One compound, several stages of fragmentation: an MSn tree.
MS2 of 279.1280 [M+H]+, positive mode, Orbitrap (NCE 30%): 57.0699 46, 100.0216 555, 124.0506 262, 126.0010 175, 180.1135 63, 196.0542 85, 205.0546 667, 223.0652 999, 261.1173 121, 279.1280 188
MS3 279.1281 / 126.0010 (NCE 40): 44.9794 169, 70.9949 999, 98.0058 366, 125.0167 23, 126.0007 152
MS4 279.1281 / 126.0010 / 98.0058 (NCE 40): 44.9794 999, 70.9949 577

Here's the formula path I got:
C13H19N4OS+, minus C8H15N3 gives C5H4NOS+, minus CO gives C4H4NS+
1. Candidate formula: C13H18N4OS
2. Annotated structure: CCC(C)n1nc(NC(=O)c2scnc2C)cc1C
